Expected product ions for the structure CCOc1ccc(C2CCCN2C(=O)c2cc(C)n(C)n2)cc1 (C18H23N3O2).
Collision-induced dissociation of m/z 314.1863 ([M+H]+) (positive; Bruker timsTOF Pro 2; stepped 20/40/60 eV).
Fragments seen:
(107.049,8) (C7H7O+)
(123.056,100) (C6H7N2O+)
(147.081,13) (C10H11O+)
(175.112,12) (C12H15O+)
(192.114,25) (C10H14N3O+)
(217.044,9)
(314.187,6) (C18H24N3O2+)
